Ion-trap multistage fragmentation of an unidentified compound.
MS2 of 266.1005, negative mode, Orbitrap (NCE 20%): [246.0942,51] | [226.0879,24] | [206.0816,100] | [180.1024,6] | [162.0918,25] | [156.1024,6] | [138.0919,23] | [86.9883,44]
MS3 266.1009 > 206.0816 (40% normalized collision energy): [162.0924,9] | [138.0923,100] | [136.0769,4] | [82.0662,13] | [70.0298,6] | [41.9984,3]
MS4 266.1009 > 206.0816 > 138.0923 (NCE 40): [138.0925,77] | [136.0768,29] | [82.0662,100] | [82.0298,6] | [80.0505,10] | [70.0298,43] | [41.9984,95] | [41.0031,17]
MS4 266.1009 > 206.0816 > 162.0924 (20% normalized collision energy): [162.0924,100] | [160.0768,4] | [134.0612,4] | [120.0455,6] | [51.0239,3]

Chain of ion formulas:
C11H15F3NO3- -(F3H3)-> C11H12NO3- -(C3O2)-> C8H12NO-
C11H15F3NO3- -(F3H3)-> C11H12NO3- -(CO2)-> C10H12NO-
Question: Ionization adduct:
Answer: [M-H]-
Question: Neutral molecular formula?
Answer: C11H16F3NO3
Question: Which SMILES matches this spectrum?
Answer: O=C(O)CCC1CCCN(C(=O)CC(F)(F)F)C1
